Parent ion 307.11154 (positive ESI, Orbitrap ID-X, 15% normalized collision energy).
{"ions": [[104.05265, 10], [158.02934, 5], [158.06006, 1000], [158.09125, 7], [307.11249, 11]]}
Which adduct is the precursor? [M+H]+. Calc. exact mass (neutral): 306.1038. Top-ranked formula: C15H18N2O3S. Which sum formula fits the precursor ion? C15H19N2O3S+. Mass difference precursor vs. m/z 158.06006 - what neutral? C5H11NO2S. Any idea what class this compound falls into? Organic acids and derivatives > Carboxylic acids and derivatives. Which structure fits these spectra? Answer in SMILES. CSCCC(NC(=O)c1ccc2ccn(C)c2c1)C(=O)O. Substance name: EiM08-36790.
